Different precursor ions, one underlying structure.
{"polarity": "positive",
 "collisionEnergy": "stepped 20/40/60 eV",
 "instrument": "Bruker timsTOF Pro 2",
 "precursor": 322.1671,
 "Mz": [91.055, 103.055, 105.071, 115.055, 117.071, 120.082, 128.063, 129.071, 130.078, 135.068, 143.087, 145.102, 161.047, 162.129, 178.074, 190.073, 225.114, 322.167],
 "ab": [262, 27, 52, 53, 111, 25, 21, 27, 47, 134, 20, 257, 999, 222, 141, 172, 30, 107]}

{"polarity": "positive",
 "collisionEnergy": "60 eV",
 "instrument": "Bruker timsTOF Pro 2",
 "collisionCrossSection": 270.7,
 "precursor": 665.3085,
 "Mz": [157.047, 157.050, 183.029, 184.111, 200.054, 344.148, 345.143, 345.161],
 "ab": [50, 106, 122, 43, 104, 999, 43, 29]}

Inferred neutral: 321.1598 from 322.1671 as [M+H]+, 321.1596 from 665.3085 as [2M+Na]+
1. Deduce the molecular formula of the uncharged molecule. C18H19N5O
2. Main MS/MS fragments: from the [M+H]+ precursor, 190.073 C8H8N5O+; 162.129 C11H16N+; 161.047 C7H5N4O+; 145.102 C11H13+; 91.055 C7H7+
3. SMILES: CC1(C)C(NC(=O)Nc2nc3ccccn3n2)C1c1ccccc1
